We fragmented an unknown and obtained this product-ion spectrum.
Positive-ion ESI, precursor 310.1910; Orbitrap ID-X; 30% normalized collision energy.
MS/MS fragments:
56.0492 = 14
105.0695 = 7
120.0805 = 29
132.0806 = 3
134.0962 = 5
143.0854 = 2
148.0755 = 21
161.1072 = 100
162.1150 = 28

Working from [M+H]+: M = 310.1910 - 1.0073 = 309.1837 Da.
7 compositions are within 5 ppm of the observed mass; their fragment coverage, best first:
C19H23N3O -1.3 ppm, 100%
C16H24FN3O2 -5.0 ppm, 100%
C12H20FN9 +3.7 ppm, 90%
C9H21F2N9O 0.0 ppm, 69%
C11H25ClFN7 -2.2 ppm, 20%
Tied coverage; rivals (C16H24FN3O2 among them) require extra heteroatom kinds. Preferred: C19H23N3O, -1.3 ppm, RDBE 10.
Sub-formulas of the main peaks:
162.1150 C10H14N2+, loss of C9H10NO
161.1072 C10H13N2+, loss of C9H11NO
148.0755 C9H10NO+, loss of C10H14N2
120.0805 C8H10N+, loss of C11H14N2O
56.0492 C3H6N+, loss of C16H18N2O
Substructures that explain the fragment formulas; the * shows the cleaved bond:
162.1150 *N1CCN(c2ccccc2)CC1
161.1072 *N1CCN(c2ccccc2)CC1
148.0755 *N=C(C)c1ccc(OC)cc1
Verdict: N-(1-(4-METHOXYPHENYL)ETHYLIDENE)-4-PHENYL-1-PIPERAZINAMINE, formula C19H23N3O, SMILES COc1ccc(C(C)=NN2CCN(c3ccccc3)CC2)cc1.
Note: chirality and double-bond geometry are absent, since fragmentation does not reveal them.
